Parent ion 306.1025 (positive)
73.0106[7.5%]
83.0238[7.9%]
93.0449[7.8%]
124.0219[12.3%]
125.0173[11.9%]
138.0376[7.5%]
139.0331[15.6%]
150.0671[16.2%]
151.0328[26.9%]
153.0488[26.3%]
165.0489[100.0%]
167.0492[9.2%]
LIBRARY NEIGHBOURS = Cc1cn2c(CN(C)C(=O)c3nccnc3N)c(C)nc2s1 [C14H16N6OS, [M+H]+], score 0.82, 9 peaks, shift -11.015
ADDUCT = [M+H]+
CANDIDATE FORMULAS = C13H15N5O2S (+1.9 ppm), C10H14ClF2N7 (-4.9 ppm), C12H20Cl2F3N (+9.0 ppm), C9H17F2NO8 (+9.8 ppm); 50 CHNOPSFCl formulas within 10 ppm
FORMULA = C13H15N5O2S
SMILES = Cc1nc(C(=O)N(C)Cc2c(C)nc3sc(C)cn23)no1
INSTRUMENT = Bruker timsTOF Pro 2
COLLISION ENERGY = 60 eV
CCS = 170.3
